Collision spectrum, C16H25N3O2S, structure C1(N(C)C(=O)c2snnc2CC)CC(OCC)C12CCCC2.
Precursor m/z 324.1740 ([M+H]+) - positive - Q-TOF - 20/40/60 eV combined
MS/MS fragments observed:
210.1495   1000 = C12H20NO2+, 79.0549   944 = C6H7+, 116.0709   706, 107.0859   468 = C8H11+, 138.1283   455 = C9H16N+, 182.1182   399 = C10H16NO2+, 113.0060   303, 156.0481   275, 324.1744   256 = C16H26N3O2S+, 81.0706   252 = C6H9+, 77.0393   223 = C6H5+, 153.1281   208 = C10H17O+, 88.0399   197, 91.0546   197 = C7H7+, 84.9749   145, 164.1077   143 = C10H14NO+, 136.1125   138 = C9H14N+, 166.1597   132 = C11H20N+, 125.0967   115 = C8H13O+, 95.0860   105 = C7H11+
